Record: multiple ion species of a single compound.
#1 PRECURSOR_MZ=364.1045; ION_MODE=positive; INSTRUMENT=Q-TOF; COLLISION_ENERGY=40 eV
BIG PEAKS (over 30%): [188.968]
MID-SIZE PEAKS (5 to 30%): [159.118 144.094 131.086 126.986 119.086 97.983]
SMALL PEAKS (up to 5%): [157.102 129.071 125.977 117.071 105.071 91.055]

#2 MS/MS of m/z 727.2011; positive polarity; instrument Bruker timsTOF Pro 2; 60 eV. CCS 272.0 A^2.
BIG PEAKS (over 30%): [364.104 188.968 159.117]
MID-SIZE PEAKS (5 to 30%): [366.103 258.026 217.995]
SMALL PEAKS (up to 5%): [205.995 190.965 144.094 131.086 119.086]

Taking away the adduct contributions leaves 363.0972 from 364.1045 as [M+H]+, 363.0969 from 727.2011 as [2M+H]+.
{"formula": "C18H21NO3S2", "fragments": "from the [2M+H]+ precursor, 364.104 C18H22NO3S2+, 258.026 C10H12NO3S2+, 217.995 C7H8NO3S2+, 188.968 C6H5O3S2+, 159.117 C12H15+", "smiles": "Cc1ccc(C2CCN(C(=O)c3ccc(S(C)(=O)=O)s3)C2)c(C)c1"}
